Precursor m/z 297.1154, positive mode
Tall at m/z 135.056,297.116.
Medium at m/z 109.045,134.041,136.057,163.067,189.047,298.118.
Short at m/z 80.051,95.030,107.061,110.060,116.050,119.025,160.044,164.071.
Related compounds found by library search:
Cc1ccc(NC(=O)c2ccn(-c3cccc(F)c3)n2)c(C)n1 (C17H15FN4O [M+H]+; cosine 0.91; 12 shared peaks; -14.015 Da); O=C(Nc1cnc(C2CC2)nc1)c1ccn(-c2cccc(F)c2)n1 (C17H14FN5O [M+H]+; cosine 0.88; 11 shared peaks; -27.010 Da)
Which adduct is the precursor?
[M+H]+
Formula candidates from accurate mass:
C16H13FN4O (+2.6 ppm), C12H18F2O6 (+3.3 ppm), C19H12N4 (+6.5 ppm), C12H22Cl2N2O2 (+7.7 ppm), C9H10F2N10 (+7.9 ppm); 35 CHNOPSFCl formulas within 10 ppm
Top-ranked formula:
C16H13FN4O
Calculated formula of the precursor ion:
C16H14FN4O+
For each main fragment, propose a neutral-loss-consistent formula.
189.047 C10H6FN2O+; 163.067 C9H8FN2+; 135.056 C7H7N2O+; 109.045 C7H6F+; 95.030 C6H4F+
Key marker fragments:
109.045 = fluorobenzyl
Resolved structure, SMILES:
Cc1cncc(NC(=O)c2ccn(-c3ccc(F)cc3)n2)c1
Instrument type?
Bruker timsTOF Pro 2
Collision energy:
stepped 20/40/60 eV
Collision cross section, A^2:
175.6
